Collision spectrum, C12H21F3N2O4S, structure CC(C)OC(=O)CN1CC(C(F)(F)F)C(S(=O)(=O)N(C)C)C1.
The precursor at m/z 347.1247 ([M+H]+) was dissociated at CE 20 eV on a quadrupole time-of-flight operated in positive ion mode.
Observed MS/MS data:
Big peaks:
259.0733 [C8H14F3N2O2S+] 305.0785 [C9H16F3N2O4S+] 347.1259 [C12H22F3N2O4S+]
Mid-size peaks:
196.0587
Small peaks:
150.0534 [C6H7F3N+]
